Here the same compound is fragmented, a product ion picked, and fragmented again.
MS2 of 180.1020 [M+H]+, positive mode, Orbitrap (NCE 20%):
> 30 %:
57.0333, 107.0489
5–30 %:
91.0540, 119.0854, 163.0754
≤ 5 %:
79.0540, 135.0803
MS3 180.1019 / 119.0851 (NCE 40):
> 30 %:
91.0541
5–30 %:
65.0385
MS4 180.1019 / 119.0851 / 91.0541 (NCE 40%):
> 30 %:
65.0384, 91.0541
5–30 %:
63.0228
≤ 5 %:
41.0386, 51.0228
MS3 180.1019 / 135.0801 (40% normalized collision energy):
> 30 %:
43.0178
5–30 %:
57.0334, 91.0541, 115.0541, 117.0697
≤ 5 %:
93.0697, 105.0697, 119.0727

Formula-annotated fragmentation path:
C10H14NO2+, minus CH3NO2 gives C9H11+, minus C2H4 gives C7H7+
C10H14NO2+, minus CH3NO gives C9H11O+
Q: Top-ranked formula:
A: C10H13NO2
Q: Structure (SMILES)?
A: O=C(O)C(C)C(N)c1ccccc1
